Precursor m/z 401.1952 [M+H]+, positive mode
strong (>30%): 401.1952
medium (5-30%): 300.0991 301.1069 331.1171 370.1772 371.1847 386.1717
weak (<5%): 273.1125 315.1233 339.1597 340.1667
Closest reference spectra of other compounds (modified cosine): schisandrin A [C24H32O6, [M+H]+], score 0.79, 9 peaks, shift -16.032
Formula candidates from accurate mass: C21H30F2O3S (-1.1 ppm), C23H28O6 (-1.7 ppm), C21H28ClF3N2 (-3.5 ppm); 50 CHNOPSFCl formulas within 5 ppm
Based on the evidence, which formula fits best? C23H28O6
What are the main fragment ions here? 386.1717 C22H26O6+; 331.1171 C18H19O6+; 300.0991 C17H16O5+
Sum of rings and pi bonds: 10
Class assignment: Tannins / Hydrolyzable tannins
Classify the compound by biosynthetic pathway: Shikimates and Phenylpropanoids > Lignans
What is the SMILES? COc1cc2c(c(OC)c1OC)-c1c(cc3c(c1OC)OCO3)CC(C)C(C)C2
Proper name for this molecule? Schisandrin B
In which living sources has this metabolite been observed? Schisandra chinensis, Schisandra sphenanthera, among others
Instrument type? Orbitrap ID-X
CE: 20% (normalized)
